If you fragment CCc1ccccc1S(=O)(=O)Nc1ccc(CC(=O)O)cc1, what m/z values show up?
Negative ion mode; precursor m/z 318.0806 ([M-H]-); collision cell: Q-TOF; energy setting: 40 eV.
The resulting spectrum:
63.9633 4 O2S-
78.0349 23
106.0662 4 C7H8N-
149.0059 18 C8H5OS-
149.0479 41 C8H7NO2-
150.0136 7 C8H6OS-
150.0553 11 C8H8NO2-
151.0217 6 C8H7OS-
167.0168 6 C8H7O2S-
169.0329 100 C8H9O2S-
196.1124 6
210.1295 7
260.0760 43 C14H14NO2S-
273.0832 23 C15H15NO2S-
274.0919 21 C15H16NO2S-
318.0810 29 C16H16NO4S-
